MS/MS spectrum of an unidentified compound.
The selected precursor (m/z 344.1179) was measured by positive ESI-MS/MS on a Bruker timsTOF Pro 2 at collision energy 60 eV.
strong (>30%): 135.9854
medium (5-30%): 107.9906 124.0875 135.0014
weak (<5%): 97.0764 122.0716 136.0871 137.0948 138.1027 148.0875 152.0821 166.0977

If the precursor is [M+H]+, then M = 344.1179 - 1.0073 = 343.1106 Da.
formula_candidates=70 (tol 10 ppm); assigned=C16H17N5O2S; error=+1.0 ppm; rdbe=11
Fragment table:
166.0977 C8H12N3O+, loss of C8H6N2OS
138.1027 C7H12N3+, loss of C9H6N2O2S
135.9854 C6H2NOS+, loss of C10H16N4O
135.0014 C6H3N2S+, loss of C10H15N3O2
124.0875 C6H10N3+, loss of C10H8N2O2S
122.0716 C6H8N3+, loss of C10H10N2O2S
107.9906 C5H2NS+, loss of C11H16N4O2
The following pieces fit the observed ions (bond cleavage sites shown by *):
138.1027 *C(*)c1ccnc(N(C)C)n1
135.9854 *C(=O)c1sccc1C#N
124.0875 *c1ccnc(N(C)C)n1
122.0716 *c1ccnc(N(C)C)n1
Taken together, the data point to CN(C)c1nccc(C2CN(C(=O)c3sccc3C#N)CCO2)n1 (C16H17N5O2S).
